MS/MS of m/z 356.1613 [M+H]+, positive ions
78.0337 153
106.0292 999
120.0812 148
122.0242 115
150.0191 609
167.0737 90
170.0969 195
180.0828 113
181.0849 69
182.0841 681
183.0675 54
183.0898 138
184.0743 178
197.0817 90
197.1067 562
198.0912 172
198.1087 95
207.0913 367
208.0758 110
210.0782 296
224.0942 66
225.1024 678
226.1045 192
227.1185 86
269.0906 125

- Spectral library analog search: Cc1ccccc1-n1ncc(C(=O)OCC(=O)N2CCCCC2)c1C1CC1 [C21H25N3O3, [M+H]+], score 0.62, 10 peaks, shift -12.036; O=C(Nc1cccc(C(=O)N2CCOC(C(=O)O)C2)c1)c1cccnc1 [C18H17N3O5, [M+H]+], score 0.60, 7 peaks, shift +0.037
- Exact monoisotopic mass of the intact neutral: 355.1532
- Formula: C19H21N3O4
- Annotate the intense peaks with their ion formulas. 225.1024 C14H13N2O+; 182.0841 C12H10N2+; 170.0969 C12H12N+; 150.0191 C7H4NO3+; 106.0292 C6H4NO+
- Groups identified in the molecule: carboxylic acid; amide; tertiary amine; benzene ring; pyridine; morpholine
- Proposed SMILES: Cc1ccc(CN2CCOCC2)cc1NC(=O)c1ccc(C(=O)O)nc1
- Instrument: Bruker timsTOF Pro 2
- Which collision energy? 40 eV
- Collision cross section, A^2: 192.6
